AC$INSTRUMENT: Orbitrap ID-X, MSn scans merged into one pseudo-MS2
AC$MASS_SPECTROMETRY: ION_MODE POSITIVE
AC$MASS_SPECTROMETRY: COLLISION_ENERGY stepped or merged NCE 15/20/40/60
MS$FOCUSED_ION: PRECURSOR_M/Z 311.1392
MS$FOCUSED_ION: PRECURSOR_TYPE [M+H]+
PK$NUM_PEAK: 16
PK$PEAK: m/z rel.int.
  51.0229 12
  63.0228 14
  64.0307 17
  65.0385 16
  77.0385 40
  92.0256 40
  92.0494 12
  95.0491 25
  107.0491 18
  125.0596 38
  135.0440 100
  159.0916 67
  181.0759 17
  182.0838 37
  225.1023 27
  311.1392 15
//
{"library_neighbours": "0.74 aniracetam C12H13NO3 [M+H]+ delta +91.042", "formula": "C18H18N2O3", "diagnostic_ions": "135.0440 = methylenedioxybenzyl or methoxybenzoyl; 77.0385 = phenyl", "smiles": "COc1cccc(C(=O)N2c3ccccc3NC(=O)CC2C)c1"}
